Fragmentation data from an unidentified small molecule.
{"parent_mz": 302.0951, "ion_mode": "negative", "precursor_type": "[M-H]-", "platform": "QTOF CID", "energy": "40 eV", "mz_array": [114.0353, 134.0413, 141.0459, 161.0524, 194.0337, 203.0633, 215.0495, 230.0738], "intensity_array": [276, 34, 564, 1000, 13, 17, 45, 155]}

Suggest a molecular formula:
C15H14FN3O3
Enter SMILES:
O=C(NC1(C(=O)O)CCC1)c1ccc(-n2cccn2)c(F)c1
